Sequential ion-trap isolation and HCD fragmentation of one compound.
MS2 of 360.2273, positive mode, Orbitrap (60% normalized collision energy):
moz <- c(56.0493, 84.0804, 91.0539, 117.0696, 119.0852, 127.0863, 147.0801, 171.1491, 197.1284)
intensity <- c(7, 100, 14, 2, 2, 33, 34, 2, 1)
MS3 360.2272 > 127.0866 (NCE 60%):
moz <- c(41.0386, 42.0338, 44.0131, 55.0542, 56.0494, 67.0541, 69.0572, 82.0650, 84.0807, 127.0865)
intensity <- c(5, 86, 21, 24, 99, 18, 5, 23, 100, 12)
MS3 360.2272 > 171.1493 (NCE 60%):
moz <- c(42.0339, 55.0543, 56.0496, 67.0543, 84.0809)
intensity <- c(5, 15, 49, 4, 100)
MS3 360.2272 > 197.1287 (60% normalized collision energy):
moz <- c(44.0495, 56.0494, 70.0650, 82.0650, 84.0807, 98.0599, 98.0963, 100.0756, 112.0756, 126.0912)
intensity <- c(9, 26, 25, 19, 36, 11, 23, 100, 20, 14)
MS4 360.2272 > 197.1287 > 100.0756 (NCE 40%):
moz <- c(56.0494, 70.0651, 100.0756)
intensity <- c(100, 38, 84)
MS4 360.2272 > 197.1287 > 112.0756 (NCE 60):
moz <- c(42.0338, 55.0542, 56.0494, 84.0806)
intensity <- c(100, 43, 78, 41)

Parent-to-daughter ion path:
C20H30N3O3+ -(C14H19NO2)-> C6H11N2O+
C20H30N3O3+ -(C11H11NO2)-> C9H19N2O+
C20H30N3O3+ -(C10H13NO)-> C10H17N2O2+ -(C5H7NO)-> C5H10NO+
C20H30N3O3+ -(C10H13NO)-> C10H17N2O2+ -(C4H7NO)-> C6H10NO+
- What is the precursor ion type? [M+H]+
- Predicted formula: C20H29N3O3
- SMILES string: COc1cccc2c1CCC2NC(=O)N1CCCC1CN1CCOCC1
